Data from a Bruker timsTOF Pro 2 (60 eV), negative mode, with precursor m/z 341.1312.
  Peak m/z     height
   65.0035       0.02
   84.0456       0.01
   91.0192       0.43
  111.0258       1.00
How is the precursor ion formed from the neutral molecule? [M-H]-
Neutral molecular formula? C19H19FN2O3
Which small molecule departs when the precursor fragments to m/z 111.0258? C13H14N2O2
Compound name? 2-fluoro-6-hydroxy-N-({2-[(2-oxopyrrolidin-1-yl)methyl]phenyl}methyl)benzamide
Canonical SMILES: O=C(NCc1ccccc1CN1CCCC1=O)c1c(O)cccc1F
